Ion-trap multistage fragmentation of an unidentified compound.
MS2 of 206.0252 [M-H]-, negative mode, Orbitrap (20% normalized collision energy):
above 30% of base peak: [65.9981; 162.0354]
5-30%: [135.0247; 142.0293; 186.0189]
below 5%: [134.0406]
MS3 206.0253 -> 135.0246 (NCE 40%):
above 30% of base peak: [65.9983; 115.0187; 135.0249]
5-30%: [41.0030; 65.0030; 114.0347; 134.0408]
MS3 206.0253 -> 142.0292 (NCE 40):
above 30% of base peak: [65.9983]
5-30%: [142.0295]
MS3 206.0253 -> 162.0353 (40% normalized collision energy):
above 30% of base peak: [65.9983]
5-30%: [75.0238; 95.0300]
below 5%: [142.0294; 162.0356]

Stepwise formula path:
C10H5FNO3- -(CHFO2)-> C9H4NO-
C10H5FNO3- -(CO2)-> C9H5FNO-
formula	C10H6FNO3
smiles	O=C(O)c1cnoc1-c1ccccc1F
name	5-(2-fluorophenyl)-1,2-oxazole-4-carboxylic acid
